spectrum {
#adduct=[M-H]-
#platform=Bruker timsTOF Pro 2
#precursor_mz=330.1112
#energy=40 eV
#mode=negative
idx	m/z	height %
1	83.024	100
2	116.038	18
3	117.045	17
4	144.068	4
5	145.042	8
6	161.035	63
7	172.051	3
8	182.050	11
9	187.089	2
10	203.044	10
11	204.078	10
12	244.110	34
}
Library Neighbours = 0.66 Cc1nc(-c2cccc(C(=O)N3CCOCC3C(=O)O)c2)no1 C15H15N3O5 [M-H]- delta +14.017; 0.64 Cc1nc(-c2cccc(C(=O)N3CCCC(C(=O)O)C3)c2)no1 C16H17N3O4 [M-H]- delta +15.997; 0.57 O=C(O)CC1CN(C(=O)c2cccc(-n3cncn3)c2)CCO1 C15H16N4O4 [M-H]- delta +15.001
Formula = C16H17N3O5
Rdbe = 10
Smiles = Cc1nc(-c2cccc(C(=O)N3CCOC(CC(=O)O)C3)c2)no1
